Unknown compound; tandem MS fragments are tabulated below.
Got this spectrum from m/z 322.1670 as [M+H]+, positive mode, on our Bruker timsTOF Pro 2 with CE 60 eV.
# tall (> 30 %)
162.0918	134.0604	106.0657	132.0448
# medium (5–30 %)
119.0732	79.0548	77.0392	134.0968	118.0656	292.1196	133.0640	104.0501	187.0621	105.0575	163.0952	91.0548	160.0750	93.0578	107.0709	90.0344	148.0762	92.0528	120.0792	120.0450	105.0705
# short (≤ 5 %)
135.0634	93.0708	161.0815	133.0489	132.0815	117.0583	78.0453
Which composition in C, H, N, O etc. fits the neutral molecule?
C18H19N5O
SMILES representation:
CCN(C)c1ccc(C(=O)Nc2cccc(-n3cnnc3)c2)cc1
